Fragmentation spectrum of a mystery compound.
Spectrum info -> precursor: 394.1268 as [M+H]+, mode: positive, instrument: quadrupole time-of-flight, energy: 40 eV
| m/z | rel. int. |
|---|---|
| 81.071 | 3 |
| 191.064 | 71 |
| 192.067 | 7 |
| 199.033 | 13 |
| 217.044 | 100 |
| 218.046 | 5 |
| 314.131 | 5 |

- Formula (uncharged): C18H23N3O3S2
- Deduced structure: Cc1cc(-c2ncccc2NC(=O)NC2CCC(S(C)(=O)=O)CC2)cs1
- Which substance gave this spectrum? 1-(4-methanesulfonylcyclohexyl)-3-[2-(5-methylthiophen-3-yl)pyridin-3-yl]urea
